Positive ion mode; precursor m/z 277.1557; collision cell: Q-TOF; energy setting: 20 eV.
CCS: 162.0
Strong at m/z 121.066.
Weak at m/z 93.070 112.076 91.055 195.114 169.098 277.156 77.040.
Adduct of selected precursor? [M+H]+. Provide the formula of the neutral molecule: C15H20N2O3. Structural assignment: C1CC(C)(C(=O)N2CCCc3occc3C2)CNC1=O.
